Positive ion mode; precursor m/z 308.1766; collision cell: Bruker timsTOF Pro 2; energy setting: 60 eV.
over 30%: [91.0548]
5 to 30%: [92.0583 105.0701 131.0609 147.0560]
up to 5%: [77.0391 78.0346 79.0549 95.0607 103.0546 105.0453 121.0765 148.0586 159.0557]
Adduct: [M+H]+
Neutral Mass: 307.1685
Fragments: 159.0557 C9H7N2O+, 147.0560 C8H7N2O+, 131.0609 C8H7N2+, 105.0701 C8H9+, 91.0548 C7H7+
Formula: C19H21N3O
Rdbe: 11
Groups: secondary amine; benzene ring; pyridine; pyrimidine
Smiles: CC(C)C(NCc1cc(=O)n2ccccc2n1)c1ccccc1
